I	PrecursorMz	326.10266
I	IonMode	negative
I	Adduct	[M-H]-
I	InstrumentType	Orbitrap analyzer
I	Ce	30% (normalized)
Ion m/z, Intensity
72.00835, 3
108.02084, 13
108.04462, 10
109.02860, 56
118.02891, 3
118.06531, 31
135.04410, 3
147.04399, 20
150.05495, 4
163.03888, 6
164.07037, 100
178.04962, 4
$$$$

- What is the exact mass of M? 327.1107
- Which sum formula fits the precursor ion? C18H16NO5-
- Peak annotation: 164.07037 C9H10NO2-; 118.06531 C8H8N-; 109.02860 C6H5O2-
- What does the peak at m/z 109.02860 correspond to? C6H5O2-
- Which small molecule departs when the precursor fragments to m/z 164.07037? C9H6O3
- Formula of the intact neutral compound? C18H17NO5
- Ring/double-bond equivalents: 11
- Substructures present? carboxylic acid; amide; benzene ring
- Connectivity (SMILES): O=C(O)C(Cc1ccccc1)NC(=O)C1COc2ccccc2O1
